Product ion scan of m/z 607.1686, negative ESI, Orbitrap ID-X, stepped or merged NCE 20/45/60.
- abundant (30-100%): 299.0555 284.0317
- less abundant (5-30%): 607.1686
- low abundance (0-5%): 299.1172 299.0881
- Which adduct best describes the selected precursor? [M-H]-
- Which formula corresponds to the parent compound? C28H32O15
- Class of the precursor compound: Phenylpropanoids and polyketides / Flavonoids
- Structure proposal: COc1ccc(-c2cc(=O)c3c(O)cc(OC4OC(CO)C(O)C(O)C4OC4OC(C)C(O)C(O)C4O)cc3o2)cc1O
- Proposed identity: Neodiosmin
- Where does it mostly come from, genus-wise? Citrus
